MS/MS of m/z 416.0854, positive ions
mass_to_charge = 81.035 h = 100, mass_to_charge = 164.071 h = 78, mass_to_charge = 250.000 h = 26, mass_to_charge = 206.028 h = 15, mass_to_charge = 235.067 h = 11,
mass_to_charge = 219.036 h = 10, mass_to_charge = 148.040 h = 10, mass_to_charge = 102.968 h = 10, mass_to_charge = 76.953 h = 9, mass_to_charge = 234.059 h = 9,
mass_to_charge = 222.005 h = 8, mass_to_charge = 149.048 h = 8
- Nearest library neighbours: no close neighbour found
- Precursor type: [M+H]+
- exact_mass_neutral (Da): 415.0773
- Neutral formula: C18H17N5O3S2
- From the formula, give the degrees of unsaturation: 13
- Annotation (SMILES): COc1ccc(-c2nc(CSc3nnnn3Cc3ccco3)cs2)cc1OC
- Instrument: Bruker timsTOF Pro 2
- Energy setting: 60 eV
- Collision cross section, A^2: 195.7
